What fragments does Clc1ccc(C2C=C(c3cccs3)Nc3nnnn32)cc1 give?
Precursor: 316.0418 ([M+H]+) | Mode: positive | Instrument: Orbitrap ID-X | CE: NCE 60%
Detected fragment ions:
```text
mass=80.0491;height=0.232
mass=97.0103;height=0.353
mass=102.0460;height=0.124
mass=105.0444;height=0.171
mass=109.0103;height=0.951 <C6H5S+>
mass=110.0056;height=0.356
mass=122.0056;height=0.143 <C6H4NS+>
mass=129.0099;height=0.455
mass=137.0151;height=0.250
mass=138.0103;height=0.768
mass=139.0055;height=1.000
mass=149.0152;height=0.130 <C9H6Cl+>
mass=162.0105;height=0.109 <C9H5ClN+>
mass=164.0261;height=0.170 <C9H7ClN+>
mass=165.0214;height=0.634
mass=184.0341;height=0.095
mass=189.0213;height=0.162
mass=197.0421;height=0.134 <C13H9S+>
mass=210.0376;height=0.111 <C13H8NS+>
mass=231.0032;height=0.093 <C13H8ClS+>
```
